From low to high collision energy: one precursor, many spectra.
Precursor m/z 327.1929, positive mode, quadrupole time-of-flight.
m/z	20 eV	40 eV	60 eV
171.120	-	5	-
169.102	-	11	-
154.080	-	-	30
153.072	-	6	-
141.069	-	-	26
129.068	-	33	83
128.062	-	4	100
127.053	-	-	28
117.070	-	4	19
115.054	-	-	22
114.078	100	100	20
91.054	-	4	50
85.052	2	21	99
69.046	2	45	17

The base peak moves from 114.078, C3H8N5+, at the lowest energy to 128.062, C10H8+, at the highest.
adduct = [M+H]+
formula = C17H22N6O
smiles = Cn1nnc(CNC(=O)NC2C3CCC2Cc2ccccc2C3)n1
